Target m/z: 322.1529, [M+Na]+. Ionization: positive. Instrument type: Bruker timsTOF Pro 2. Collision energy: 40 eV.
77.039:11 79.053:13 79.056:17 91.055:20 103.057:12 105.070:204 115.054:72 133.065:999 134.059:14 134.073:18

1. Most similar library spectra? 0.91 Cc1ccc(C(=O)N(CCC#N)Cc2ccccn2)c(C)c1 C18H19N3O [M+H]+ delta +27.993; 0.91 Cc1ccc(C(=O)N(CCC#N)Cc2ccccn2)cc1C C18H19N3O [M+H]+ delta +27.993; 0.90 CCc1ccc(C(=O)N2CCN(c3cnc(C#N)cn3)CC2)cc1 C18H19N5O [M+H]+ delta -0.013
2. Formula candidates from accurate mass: C17H21N3O2 (+1.0 ppm), C10H21N9S (-1.3 ppm), C12H22ClN7 (+3.9 ppm), C10H26FN5S2 (+7.7 ppm), C10H26N3O5P (+8.9 ppm); 23 CHNOPSFCl formulas within 10 ppm
3. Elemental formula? C17H21N3O2
4. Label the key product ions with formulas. 133.065 C9H9O+, 115.054 C9H7+, 105.070 C8H9+
5. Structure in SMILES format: CCc1ccccc1C(=O)N1CCCCCC1c1ncon1
6. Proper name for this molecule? 1-(2-ethylbenzoyl)-2-(1,2,4-oxadiazol-3-yl)azepane
